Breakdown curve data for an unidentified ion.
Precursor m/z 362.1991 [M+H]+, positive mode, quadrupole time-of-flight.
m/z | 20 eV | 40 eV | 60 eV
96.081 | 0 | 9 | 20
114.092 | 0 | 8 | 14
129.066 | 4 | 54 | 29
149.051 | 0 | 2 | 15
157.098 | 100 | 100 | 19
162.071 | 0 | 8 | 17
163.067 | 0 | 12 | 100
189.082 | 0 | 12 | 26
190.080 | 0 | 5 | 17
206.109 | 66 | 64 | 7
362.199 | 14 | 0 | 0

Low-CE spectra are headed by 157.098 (C7H13N2O2+); high-CE spectra are headed by 163.067 (C9H8FN2+).
{"formula": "C18H24FN5O2", "smiles": "N#Cc1c(F)cccc1N1CCN(C(=O)NCC2CNCCCO2)CC1"}
